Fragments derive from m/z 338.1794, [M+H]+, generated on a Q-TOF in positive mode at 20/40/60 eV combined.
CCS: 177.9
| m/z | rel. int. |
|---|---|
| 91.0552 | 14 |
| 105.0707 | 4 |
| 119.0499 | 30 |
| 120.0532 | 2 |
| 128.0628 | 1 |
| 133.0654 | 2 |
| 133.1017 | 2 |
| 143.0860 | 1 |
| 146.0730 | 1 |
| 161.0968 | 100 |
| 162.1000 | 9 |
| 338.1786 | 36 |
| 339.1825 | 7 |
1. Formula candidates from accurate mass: C16H21F2N5O (+2.1 ppm), C18H27NO3S (+2.8 ppm), C15H26ClF2N3O (-3.3 ppm), C11H24FN7O2S (+7.4 ppm); 28 CHNOPSFCl formulas within 10 ppm
2. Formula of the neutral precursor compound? C18H27NO3S
3. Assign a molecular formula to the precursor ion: C18H28NO3S+
4. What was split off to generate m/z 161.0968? C7H15NO2S
5. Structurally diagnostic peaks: 91.0552 = benzyl/tropylium
6. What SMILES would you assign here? CCS(=O)(=O)C1CCN(Cc2cccc3c2OC(C)(C)C3)CC1
